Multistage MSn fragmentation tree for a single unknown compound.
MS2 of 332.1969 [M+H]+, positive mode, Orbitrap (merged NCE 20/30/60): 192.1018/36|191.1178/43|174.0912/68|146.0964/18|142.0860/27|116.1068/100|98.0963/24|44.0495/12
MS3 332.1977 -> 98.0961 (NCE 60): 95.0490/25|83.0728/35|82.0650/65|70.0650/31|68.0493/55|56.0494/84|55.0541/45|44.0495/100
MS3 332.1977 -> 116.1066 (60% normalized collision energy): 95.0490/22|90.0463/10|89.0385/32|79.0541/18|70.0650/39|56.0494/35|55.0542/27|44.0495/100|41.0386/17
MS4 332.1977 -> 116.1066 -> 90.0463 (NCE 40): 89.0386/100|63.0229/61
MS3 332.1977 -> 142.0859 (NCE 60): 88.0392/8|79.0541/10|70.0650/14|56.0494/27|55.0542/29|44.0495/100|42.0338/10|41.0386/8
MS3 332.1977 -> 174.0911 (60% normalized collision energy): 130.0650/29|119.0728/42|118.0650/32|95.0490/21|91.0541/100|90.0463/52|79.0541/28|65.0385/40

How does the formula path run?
C18H26N3O3+ -(C12H14N2O3)-> C6H12N+
C18H26N3O3+ -(C12H12N2O2)-> C6H14NO+
C18H26N3O3+ -(C11H14N2O)-> C7H12NO2+
C18H26N3O3+ -(C7H14N2O2)-> C11H12NO+
{"formula": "C18H25N3O3", "smiles": "O=C(NCc1cccc(N2CCCC2=O)c1)N1CCCC(CO)C1"}
